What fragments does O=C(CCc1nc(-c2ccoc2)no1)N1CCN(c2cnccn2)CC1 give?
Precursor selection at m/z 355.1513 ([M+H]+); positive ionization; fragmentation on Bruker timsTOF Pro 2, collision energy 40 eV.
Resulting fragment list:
79.0297;31 C4H3N2+ / 82.0297;62 C4H4NO+ / 98.0607;110 C5H8NO+ / 106.0409;27 C5H4N3+ / 107.0611;98 C6H7N2+ / 109.0407;64 C5H5N2O+ / 120.0459;83 C7H6NO+ / 120.0567;29 C6H6N3+ / 122.0720;388 C6H8N3+ / 126.0558;327 / 135.0557;276 C7H7N2O+ / 148.0876;1000 C8H10N3+ / 149.0853;239 / 163.0506;230 C8H7N2O2+ / 163.0986;92 C8H11N4+ / 165.1142;449 C8H13N4+ / 176.0830;29 C9H10N3O+ / 191.0935;32 C9H11N4O+ / 219.1249;207 C11H15N4O+ / 247.1205;164 C12H15N4O2+
CCS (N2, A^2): 177.4
